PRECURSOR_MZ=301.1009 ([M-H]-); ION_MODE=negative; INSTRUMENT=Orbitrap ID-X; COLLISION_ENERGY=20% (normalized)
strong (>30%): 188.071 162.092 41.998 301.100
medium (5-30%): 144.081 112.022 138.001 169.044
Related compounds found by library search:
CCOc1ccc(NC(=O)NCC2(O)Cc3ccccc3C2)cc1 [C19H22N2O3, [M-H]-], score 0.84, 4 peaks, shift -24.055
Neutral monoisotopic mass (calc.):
302.1089
Provide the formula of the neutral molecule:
C16H18N2O2S
Formula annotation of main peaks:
188.071 C11H10NO2-, 169.044 C7H9N2OS-, 162.092 C10H12NO-, 144.081 C10H10N-, 138.001 C6H4NOS-, 112.022 C5H6NS-, 41.998 CNO-
Identify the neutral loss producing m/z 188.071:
C5H7NS
Functional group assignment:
alcohol; urea; benzene ring; thiophene
Output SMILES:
O=C(NCc1cccs1)NCC1(O)CCc2ccccc21
